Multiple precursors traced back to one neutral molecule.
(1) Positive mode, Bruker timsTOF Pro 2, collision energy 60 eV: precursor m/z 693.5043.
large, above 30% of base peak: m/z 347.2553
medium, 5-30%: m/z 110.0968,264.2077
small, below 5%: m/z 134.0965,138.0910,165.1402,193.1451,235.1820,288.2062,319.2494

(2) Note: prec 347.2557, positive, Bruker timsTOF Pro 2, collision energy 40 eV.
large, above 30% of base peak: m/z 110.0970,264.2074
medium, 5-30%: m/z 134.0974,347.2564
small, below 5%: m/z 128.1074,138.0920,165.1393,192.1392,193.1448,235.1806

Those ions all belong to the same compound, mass 346.2485 from 693.5043 as [2M+H]+, 346.2484 from 347.2557 as [M+H]+.
Formula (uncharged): C18H30N6O
Annotate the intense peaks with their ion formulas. from the [2M+H]+ precursor, 347.2553 C18H31N6O+; 264.2077 C15H26N3O+; 138.0910 C8H12NO+; 110.0968 C7H12N+
Q: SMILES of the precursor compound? CC1CCC(NC(=O)C23CCCN(CC2)C3)CN1Cc1cnnn1C
Give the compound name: N-{6-methyl-1-[(1-methyl-1H-1,2,3-triazol-5-yl)methyl]piperidin-3-yl}-1-azabicyclo[3.2.1]octane-5-carboxamide
